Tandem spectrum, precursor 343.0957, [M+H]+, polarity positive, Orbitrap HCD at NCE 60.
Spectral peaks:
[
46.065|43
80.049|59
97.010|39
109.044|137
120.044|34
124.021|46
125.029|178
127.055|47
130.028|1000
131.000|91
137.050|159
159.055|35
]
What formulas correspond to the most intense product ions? 159.055 C9H7N2O+, 131.000 C4H4ClN2O+, 130.028 C8H4NO+, 120.044 C7H6NO+, 80.049 C5H6N+. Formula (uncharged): C17H15ClN4O2. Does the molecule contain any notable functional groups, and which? amide, nitrile, benzene ring, piperidine, pyrimidine, aryl chloride. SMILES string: N#Cc1cccc(C(=O)N2CCC(Oc3ncc(Cl)cn3)CC2)c1.
